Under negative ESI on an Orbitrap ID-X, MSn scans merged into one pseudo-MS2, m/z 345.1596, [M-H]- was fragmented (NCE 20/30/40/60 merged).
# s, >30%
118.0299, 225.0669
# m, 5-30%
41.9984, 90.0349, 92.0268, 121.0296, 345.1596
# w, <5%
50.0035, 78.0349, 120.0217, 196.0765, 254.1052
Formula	C22H22N2O2
Precursor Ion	C22H21N2O2-
Rdbe	13
Smiles	CCOc1ccc(C(Cc2ccccc2)NC(=O)c2ccncc2)cc1
